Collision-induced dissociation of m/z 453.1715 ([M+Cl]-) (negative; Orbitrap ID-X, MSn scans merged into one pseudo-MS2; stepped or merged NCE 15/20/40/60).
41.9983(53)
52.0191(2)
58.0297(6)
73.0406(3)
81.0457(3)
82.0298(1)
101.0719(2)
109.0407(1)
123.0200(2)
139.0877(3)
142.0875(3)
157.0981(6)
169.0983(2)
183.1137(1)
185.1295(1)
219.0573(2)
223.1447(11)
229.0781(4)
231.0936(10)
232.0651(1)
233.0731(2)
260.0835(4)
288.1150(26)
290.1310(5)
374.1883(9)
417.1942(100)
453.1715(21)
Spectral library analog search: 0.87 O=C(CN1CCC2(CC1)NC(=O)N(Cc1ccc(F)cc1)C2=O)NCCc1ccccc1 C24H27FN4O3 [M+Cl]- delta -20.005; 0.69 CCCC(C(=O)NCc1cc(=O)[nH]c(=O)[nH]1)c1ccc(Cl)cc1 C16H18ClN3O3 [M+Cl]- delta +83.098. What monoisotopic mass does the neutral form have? 418.2016. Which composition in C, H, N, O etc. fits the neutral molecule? C21H27FN4O4. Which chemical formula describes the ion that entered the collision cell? C21H27ClFN4O4-. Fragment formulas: 417.1942 C21H26FN4O4-, 288.1150 C15H15FN3O2-, 41.9983 CNO-. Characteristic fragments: 41.9983 = cyanate. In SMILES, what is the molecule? C1CC2(CCN1CC(=O)NCC1CCCO1)NC(=O)N(Cc1ccc(F)cc1)C2=O.
